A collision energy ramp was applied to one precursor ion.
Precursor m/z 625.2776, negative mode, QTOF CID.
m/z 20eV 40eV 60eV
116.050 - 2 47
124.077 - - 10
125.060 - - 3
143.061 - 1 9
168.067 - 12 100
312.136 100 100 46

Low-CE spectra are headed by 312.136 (C17H18N3O3-); high-CE spectra are headed by 168.067 (C8H10NO3-).
adduct: [2M-H]-
formula: C17H19N3O3
smiles: O=C(NC1CCC(C(=O)O)CC1)c1ccnn1-c1ccccc1
